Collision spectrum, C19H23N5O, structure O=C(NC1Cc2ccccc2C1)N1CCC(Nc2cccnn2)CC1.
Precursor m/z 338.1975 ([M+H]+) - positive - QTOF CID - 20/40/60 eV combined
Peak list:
strong (>30%): 205.1094 [C10H13N4O+] 338.1982 [C19H24N5O+] 96.0564 [C4H6N3+] 179.1298 [C9H15N4+]
medium (5-30%): 84.0817 [C5H10N+] 134.0725 [C7H8N3+] 162.1036 [C9H12N3+] 122.0358 117.0705 [C9H9+]
weak (<5%): 108.0565 [C5H6N3+] 115.0550 [C9H7+] 177.0780 [C8H9N4O+]
CCS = 181.2
